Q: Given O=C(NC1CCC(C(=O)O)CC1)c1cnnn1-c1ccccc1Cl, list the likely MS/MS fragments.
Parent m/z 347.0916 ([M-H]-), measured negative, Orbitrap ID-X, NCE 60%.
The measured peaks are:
strong (>30%): 131.0614 150.0116
medium (5-30%): 41.9982 114.0348 124.0767 157.0413 168.0670
